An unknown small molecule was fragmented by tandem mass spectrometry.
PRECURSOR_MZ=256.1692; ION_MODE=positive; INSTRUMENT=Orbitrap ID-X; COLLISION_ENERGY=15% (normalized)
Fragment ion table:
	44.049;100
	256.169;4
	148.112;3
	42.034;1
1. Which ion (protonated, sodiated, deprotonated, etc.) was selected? [M+H]+
2. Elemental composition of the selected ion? C17H22NO+
3. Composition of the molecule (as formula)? C17H21NO
4. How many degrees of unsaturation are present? 8
5. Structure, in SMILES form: CNCCC(Oc1ccccc1C)c1ccccc1
6. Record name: Atomoxetine
